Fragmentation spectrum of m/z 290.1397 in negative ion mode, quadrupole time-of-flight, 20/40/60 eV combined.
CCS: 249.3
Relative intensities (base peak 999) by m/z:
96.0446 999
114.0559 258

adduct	[M-H]-
formula	C16H21NO4
fragments	114.0559 C5H8NO2-; 96.0446 C5H6NO-
smiles	O=C(NCC(CC)(C(=O)O)c1ccccc1)C1CC(O)C1
name	2-phenyl-2-({[(1s,3s)-3-hydroxycyclobutyl]formamido}methyl)butanoic acid
